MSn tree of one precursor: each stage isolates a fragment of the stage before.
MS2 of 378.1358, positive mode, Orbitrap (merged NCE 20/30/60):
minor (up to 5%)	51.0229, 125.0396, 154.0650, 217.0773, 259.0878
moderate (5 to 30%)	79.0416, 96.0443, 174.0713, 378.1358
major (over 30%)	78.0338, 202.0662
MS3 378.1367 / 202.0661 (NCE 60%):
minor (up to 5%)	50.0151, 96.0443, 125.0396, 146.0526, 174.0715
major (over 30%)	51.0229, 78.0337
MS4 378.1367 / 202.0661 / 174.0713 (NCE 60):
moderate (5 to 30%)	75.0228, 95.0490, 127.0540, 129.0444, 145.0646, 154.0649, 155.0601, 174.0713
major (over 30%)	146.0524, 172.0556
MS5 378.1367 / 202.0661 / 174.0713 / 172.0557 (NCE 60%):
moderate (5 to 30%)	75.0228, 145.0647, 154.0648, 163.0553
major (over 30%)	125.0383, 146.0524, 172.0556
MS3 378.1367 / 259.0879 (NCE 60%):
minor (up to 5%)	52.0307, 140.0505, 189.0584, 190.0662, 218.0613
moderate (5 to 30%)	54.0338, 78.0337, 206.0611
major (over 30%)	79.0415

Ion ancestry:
C20H17FN5O2+, minus C8H8N4O gives C12H9FNO+, minus CO gives C11H9FN+, minus H2 gives C11H7FN+
C20H17FN5O2+, minus C6H5N3 gives C14H12FN2O2+
1. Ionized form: [M+H]+
2. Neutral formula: C20H16FN5O2
3. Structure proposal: O=C(Cn1nnc2ccccc21)NCc1ccc(Oc2cccnc2)c(F)c1
